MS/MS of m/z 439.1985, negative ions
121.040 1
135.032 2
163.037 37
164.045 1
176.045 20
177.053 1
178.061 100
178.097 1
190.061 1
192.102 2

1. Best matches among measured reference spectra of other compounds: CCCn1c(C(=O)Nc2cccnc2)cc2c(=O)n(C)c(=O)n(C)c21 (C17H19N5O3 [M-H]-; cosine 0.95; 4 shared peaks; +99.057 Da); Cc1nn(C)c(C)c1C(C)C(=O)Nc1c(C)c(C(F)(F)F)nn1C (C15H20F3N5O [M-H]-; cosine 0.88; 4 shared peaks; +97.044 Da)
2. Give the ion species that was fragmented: [M-H]-
3. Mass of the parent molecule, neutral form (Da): 440.2060
4. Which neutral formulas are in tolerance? C23H28N4O5 (-0.4 ppm), C22H34FN2O2PS (-1.1 ppm), C18H29ClF4N6 (-4.7 ppm); 72 CHNOPSFCl formulas within 5 ppm
5. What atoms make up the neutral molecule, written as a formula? C23H28N4O5
6. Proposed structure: CCCCOC(=O)c1ccc(NC(=O)c2cc3c(=O)n(C)c(=O)n(C)c3n2CCC)cc1
7. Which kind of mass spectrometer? Orbitrap ID-X
8. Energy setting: 60% (normalized)
